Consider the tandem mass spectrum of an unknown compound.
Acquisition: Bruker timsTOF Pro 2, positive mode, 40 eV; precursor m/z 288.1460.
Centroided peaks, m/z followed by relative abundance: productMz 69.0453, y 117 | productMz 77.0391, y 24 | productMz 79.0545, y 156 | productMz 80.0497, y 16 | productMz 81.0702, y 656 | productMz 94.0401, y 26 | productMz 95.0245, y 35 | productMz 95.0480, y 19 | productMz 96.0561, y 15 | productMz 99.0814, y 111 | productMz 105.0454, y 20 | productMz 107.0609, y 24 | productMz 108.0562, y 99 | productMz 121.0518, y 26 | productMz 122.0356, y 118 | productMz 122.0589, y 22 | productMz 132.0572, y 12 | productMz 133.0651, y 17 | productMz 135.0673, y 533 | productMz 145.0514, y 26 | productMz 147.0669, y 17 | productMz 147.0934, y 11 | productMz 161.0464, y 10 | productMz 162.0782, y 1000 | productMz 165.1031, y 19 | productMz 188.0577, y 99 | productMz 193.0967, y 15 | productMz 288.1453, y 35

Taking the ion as [M+H]+, the neutral mass is 288.1460 - 1.0073 = 287.1387 Da.
Mass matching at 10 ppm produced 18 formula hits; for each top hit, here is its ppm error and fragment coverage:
C14H17N5O2 +1.7 ppm, 100%
C12H22N3O3P -4.0 ppm, 100%
C13H22ClN3O2 -4.6 ppm, 93%
Tie-break: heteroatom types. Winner C14H17N5O2 (+1.7 ppm, RDBE 9); runner-up C12H22N3O3P needs more element kinds.
Peak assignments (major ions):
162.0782 C7H8N5+, loss of C7H10O2
122.0356 C5H4N3O+, loss of C9H14N2O
108.0562 C5H6N3+, loss of C9H12N2O2
99.0814 C6H11O+, loss of C8H7N5O
81.0702 C6H9+, loss of C8H9N5O2
79.0545 C6H7+, loss of C8H11N5O2
69.0453 C3H5N2+, loss of C11H13N3O2
For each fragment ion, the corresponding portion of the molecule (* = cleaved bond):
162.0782 *Nc1cncnc1-n1cccn1
122.0356 *C(=O)Nc1cncnc1*
99.0814 *C1CCC(CC)O1
69.0453 *n1cccn1
Candidate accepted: CCC1CCC(C(=O)Nc2cncnc2-n2cccn2)O1, C14H17N5O2.
